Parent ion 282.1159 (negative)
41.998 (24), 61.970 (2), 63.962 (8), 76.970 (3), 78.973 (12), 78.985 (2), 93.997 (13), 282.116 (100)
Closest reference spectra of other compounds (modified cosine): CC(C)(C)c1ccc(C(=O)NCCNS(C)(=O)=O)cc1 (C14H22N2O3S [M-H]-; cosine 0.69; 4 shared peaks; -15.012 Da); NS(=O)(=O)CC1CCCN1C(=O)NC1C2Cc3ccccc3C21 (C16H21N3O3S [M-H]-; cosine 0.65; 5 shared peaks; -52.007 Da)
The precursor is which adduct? [M-H]-
What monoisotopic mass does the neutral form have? 283.1242
Best-fit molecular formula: C14H21NO3S
Which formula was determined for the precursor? C14H20NO3S-
MS2 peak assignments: 93.997 CH4NO2S-; 78.973 HNO2S-; 41.998 CNO-
Class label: Monoterpenoids
Please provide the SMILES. CC(C)Cc1ccc(C(C)C(=O)NS(C)(=O)=O)cc1
Common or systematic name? reparixin
Instrument: Orbitrap ID-X, MSn scans merged into one pseudo-MS2
Which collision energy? stepped or merged NCE 20/40/45/60
